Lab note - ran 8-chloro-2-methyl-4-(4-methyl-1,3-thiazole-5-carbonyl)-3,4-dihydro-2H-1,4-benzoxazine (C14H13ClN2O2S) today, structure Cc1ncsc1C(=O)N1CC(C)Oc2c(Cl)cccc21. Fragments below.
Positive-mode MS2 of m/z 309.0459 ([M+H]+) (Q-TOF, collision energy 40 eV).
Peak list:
strong (>30%): 126.0013 [C5H4NOS+] 154.0064 [C7H5ClNO+] 182.0372 [C9H9ClNO+] 267.0000 [C11H8ClN2O2S+] 309.0468 [C14H14ClN2O2S+]
medium (5-30%): 98.0064 [C4H4NS+] 99.0142 [C4H5NS+] 170.0008 [C7H5ClNO2+]
CCS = 167.6
